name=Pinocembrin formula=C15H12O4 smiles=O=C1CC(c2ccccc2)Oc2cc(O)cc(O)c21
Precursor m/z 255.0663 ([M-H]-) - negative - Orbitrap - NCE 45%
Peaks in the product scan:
big peaks (> 30 %): 63.0235 [C5H3-], 65.0028, 83.0134, 107.0135 [C6H3O2-], 145.0658, 151.0036 [C7H3O4-], 171.0452, 213.0559 [C13H9O3-], 255.0664 [C15H11O4-]
mid-size peaks (5–30 %): 41.0028 [C2HO-], 108.0213 [C6H4O2-], 136.0164 [C7H4O3-], 141.0709, 164.0117 [C8H4O4-], 169.0660 [C12H9O-], 172.0531, 183.0814 [C13H11O-], 185.0608 [C12H9O2-], 187.0765 [C12H11O2-], 211.0764 [C14H11O2-]
